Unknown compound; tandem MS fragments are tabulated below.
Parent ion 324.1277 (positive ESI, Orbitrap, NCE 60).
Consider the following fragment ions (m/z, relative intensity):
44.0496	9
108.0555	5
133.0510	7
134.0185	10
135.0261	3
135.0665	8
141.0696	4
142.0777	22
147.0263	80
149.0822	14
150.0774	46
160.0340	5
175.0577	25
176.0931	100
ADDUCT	[M+H]+
FORMULA	C17H17N5S
SMILES	CC(Cc1csc2ccccc12)Nc1ncnc2c1ncn2C
